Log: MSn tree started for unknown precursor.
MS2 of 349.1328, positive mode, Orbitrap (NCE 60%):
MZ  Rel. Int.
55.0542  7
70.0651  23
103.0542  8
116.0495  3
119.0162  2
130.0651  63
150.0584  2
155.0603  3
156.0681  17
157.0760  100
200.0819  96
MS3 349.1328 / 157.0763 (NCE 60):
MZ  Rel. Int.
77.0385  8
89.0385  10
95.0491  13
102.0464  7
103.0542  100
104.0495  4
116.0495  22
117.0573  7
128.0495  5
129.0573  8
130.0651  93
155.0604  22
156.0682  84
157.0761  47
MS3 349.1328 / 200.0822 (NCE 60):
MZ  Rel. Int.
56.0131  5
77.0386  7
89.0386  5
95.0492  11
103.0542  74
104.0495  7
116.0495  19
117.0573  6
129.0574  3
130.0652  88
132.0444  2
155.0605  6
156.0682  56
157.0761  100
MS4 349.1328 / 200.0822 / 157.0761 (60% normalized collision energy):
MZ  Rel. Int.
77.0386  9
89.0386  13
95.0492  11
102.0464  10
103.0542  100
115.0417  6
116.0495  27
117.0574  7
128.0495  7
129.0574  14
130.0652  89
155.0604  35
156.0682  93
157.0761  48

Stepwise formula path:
C16H21N4O3S+, minus C6H12N2O3S gives C10H9N2+
C16H21N4O3S+, minus C5H11NO2S gives C11H10N3O+, minus CHNO gives C10H9N2+
1. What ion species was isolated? [M+H]+
2. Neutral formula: C16H20N4O3S
3. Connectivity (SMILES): CN(C(=O)NCc1ccccc1-n1ccnc1)C1CCS(=O)(=O)C1
